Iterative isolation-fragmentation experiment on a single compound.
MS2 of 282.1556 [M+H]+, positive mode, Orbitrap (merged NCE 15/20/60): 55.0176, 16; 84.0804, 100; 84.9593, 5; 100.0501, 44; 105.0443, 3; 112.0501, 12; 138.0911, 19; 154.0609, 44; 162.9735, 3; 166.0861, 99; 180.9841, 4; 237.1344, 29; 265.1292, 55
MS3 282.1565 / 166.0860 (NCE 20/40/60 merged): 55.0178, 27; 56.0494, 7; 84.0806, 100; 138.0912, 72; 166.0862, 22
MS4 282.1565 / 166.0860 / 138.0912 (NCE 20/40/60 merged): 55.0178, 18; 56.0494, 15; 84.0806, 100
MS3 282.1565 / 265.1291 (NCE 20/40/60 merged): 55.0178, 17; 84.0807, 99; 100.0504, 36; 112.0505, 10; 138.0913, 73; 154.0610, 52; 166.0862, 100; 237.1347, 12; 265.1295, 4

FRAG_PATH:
C12H20N5O3+, minus C3H8N4O gives C9H12NO2+, minus CO gives C8H12NO+
C12H20N5O3+, minus H3N gives C12H17N4O3+
{"formula": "C12H19N5O3", "smiles": "c1nn(CCC(=O)N2CCCCC2C(N)=O)c(=O)n1C", "name": "1-[3-(4-methyl-5-oxo-4,5-dihydro-1H-1,2,4-triazol-1-yl)propanoyl]piperidine-2-carboxamide"}
